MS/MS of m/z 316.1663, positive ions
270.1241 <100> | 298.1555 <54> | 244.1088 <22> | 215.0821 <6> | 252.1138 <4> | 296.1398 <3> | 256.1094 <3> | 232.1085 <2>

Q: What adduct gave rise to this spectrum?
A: [M+H]+
Q: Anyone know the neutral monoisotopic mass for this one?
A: 315.1583
Q: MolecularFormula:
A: C17H21N3O3
Q: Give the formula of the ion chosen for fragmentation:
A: C17H22N3O3+
Q: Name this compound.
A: 1-{5-[3,4-bis(hydroxymethyl)phenyl]pyrimidin-2-yl}piperidin-3-ol
Q: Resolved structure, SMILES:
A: c1(CO)ccc(-c2cnc(N3CCCC(O)C3)nc2)cc1CO
Q: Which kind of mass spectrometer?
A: Bruker timsTOF Pro 2
Q: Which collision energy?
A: 40 eV
Q: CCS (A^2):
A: 182.7
